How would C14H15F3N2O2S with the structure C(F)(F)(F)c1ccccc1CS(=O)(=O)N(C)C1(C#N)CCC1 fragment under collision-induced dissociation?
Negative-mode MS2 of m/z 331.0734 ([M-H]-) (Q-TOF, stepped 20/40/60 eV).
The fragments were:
**large** 145.027	220.989	304.062
**medium** 184.038	247.997	248.003
CCS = 165.3
